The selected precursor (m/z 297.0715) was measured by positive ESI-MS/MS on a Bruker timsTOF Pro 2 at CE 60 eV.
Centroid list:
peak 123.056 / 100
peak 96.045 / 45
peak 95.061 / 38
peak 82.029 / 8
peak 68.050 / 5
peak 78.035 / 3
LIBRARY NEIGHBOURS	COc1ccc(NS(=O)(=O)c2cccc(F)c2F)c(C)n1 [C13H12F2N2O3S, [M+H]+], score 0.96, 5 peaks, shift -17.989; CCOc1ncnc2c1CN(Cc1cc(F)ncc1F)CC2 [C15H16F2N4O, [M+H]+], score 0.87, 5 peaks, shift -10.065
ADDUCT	[M+H]+
NEUTRAL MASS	296.0631
CANDIDATE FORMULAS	C8H17ClN6S2 (-0.8 ppm), C13H13FN2O3S (+3.8 ppm), C6H13F4N4O3P (-6.5 ppm), C13H16ClF3S (+9.8 ppm); 66 CHNOPSFCl formulas within 10 ppm
FORMULA	C13H13FN2O3S
FRAGMENTS	123.056 C6H7N2O+
SMILES	c1cc(F)ccc1S(=O)(=O)Nc1ccc(OC)nc1C
NAME	4-fluoro-N-(6-methoxy-2-methylpyridin-3-yl)benzene-1-sulfonamide
